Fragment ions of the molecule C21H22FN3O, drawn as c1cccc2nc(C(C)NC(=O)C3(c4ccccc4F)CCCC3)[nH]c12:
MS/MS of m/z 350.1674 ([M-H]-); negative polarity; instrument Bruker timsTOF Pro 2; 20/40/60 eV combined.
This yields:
# strong (over 30%)
143.0618 [C9H7N2-], 186.0926 [C12H12NO-], 350.1677 [C21H21FN3O-]
# medium (5 to 30%)
117.0465, 170.0721 [C10H8N3-], 330.1615 [C21H20N3O-]
# weak (up to 5%)
132.0448 [C8H6NO-], 159.0816 [C11H11O-]
CCS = 187.1
